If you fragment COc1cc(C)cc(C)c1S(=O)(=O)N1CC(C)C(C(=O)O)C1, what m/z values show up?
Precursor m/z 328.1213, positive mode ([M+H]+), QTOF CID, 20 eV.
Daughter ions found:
- INTENSE (> 30 %): 112.0762 [C6H10NO+] 199.0428 [C9H11O3S+] 230.1542 328.1219 [C15H22NO5S+]
- MODERATE (5–30 %): 84.0813 [C5H10N+] 105.0703 [C8H9+] 107.0860 [C8H11+] 128.0712 [C6H10NO2+] 135.0809 [C9H11O+] 151.0758 310.1114 [C15H20NO4S+]
- FAINT (≤ 5 %): 137.0962 [C9H13O+]
CCS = 169.4
